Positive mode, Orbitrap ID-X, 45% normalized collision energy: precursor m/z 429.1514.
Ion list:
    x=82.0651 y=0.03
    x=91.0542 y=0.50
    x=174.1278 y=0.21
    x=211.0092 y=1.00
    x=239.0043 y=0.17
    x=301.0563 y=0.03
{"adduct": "[M+H]+", "candidate_formulas": "C22H25ClN4OS (+0.8 ppm), C20H18F6N4 (+1.3 ppm), C12H25F4N4O6P (-1.5 ppm), C18H23F2N4O4P (+3.8 ppm); 110 CHNOPSFCl formulas within 5 ppm", "formula": "C22H25ClN4OS", "fragments": "239.0043 C10H8ClN2OS+, 211.0092 C9H8ClN2S+, 174.1278 C12H16N+, 91.0542 C7H7+", "smiles": "CN(CC(=O)NC1CCN(Cc2ccccc2)CC1)c1nc2c(Cl)cccc2s1"}
